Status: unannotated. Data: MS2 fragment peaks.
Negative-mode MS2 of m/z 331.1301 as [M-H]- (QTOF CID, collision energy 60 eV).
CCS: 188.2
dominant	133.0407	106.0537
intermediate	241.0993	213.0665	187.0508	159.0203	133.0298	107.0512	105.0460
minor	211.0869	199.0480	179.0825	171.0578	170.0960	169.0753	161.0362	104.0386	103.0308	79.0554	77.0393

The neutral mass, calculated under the [M-H]- assumption, is 331.1301 + 1.0073 = 332.1374 Da.
Accurate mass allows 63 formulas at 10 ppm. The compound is C17H20N2O5 (+0.5 ppm, 9 rings plus double bonds).
Going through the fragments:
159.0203 C8H3N2O2-, loss of C9H16O3
133.0407 C7H5N2O-, loss of C10H14O4
107.0512 C7H7O-, loss of C10H12N2O4
106.0537 C6H6N2-, loss of C11H13O5
105.0460 C6H5N2-, loss of C11H14O5
Structure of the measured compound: 6-({4-[(ethoxycarbonyl)amino]phenyl}carbamoyl)cyclohex-3-ene-1-carboxylic acid, C17H20N2O5, CCOC(=O)Nc1ccc(NC(=O)C2CC=CCC2C(=O)O)cc1.
